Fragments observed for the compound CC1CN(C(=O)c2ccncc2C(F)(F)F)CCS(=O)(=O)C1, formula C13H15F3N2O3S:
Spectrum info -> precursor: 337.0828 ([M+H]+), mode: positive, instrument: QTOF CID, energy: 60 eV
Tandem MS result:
101.021 [0.04]
128.031 [0.14]
147.029 [0.05]
148.038 [1.00]
162.054 [0.07]
174.053 [0.03]
